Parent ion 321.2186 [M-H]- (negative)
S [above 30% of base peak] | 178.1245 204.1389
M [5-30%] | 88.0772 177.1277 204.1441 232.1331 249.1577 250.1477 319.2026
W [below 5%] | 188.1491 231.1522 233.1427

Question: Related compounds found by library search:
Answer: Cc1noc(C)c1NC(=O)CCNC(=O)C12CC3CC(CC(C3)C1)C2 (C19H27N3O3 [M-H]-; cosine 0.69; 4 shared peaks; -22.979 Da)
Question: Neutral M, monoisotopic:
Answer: 322.2256
Question: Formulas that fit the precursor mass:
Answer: C18H30N2O3 (+0.7 ppm), C15H31FN2O4 (-2.8 ppm), C11H27FN8O2 (+5.5 ppm); 15 CHNOPSFCl formulas within 10 ppm
Question: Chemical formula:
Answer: C18H30N2O3
Question: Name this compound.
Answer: 2-[(adamantan-1-yl)formamido]-N-(1-hydroxy-2-methylpropan-2-yl)propanamide
Question: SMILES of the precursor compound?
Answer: C12CC3CC(C1)CC(C(=O)NC(C)C(=O)NC(C)(C)CO)(C3)C2
Question: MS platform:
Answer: Bruker timsTOF Pro 2
Question: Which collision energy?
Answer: 60 eV
Question: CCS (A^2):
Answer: 184.9
